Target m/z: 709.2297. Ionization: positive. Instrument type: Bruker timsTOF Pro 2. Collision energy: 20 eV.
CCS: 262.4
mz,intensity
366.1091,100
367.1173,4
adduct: [2M+Na]+
formula: C15H14FN7O2
